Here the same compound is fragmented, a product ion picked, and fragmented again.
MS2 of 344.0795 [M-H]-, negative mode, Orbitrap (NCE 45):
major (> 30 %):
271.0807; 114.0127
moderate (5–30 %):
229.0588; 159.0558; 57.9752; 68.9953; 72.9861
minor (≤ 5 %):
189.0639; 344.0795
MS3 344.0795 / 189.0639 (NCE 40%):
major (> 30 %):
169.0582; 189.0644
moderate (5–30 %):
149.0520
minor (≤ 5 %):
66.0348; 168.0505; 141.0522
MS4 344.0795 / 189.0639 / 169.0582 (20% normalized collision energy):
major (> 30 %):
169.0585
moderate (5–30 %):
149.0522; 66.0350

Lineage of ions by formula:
C13H13F3N5OS-, minus C5H5N3OS gives C8H8F3N2-, minus FH gives C8H7F2N2-
Question: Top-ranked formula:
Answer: C13H14F3N5OS
Question: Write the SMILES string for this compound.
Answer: C(F)(F)(F)c1nn(CC(=O)Nc2nnc(C)s2)c2c1CCCC2
Question: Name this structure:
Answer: N-(5-methyl-1,3,4-thiadiazol-2-yl)-2-[3-(trifluoromethyl)-4,5,6,7-tetrahydro-1H-indazol-1-yl]acetamide
